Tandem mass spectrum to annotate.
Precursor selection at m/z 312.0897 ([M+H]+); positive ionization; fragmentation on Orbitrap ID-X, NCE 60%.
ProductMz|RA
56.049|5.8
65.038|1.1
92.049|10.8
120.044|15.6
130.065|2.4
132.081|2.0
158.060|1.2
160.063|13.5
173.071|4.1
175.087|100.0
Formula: C17H14ClN3O
Rdbe: 12
Groups: benzene ring; pyrimidine; aryl chloride
Smiles: c1(CC)nc2ccccc2c(=O)n1N=Cc1ccc(Cl)cc1
